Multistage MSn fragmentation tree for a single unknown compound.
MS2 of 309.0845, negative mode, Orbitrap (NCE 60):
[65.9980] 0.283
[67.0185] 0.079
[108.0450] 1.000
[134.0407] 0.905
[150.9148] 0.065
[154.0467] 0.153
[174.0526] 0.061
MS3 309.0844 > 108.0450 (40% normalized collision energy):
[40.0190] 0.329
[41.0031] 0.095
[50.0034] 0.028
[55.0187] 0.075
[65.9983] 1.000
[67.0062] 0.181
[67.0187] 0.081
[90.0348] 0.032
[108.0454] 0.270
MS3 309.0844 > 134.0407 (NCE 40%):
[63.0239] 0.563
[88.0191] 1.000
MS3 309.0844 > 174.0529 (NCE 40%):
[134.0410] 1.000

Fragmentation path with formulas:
C15H12F3N2O2- -(C9H6F3NO)-> C6H6NO-
C15H12F3N2O2- -(C7H7F2NO2)-> C8H5FN-
C15H12F3N2O2- -(C7H5NO2)-> C8H7F3N-
Adduct: [M-H]-
Formula: C15H13F3N2O2
Class: Benzene and substituted derivatives / Trifluoromethylbenzenes
Name: Laflunimus
Smiles: Cc1cc(NC(=O)C(C#N)=C(O)C2CC2)ccc1C(F)(F)F
